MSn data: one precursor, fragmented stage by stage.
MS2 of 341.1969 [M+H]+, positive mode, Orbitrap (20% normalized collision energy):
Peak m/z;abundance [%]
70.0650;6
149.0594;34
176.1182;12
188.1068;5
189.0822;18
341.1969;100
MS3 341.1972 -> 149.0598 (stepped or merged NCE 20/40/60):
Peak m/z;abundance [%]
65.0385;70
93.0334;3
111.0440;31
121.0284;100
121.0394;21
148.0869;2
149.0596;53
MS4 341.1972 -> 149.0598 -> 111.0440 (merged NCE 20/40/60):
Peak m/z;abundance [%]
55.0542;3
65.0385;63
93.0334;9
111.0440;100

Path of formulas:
C19H25N4O2+ -(C10H16N4)-> C9H9O2+ -(C3H2)-> C6H7O2+
FORMULA: C19H24N4O2
SMILES: CCOc1ccc(C(=O)NC2CCCN(c3ccc(C)nn3)C2)cc1
